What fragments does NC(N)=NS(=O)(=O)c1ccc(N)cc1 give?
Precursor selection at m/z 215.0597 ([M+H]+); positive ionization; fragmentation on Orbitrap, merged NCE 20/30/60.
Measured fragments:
60.0554 582 CH6N3+
65.0382 598
80.0491 122
92.0492 520 C6H6N+
108.0441 432
110.0597 102
156.0113 999 C6H6NO2S+
215.0598 236 C7H11N4O2S+
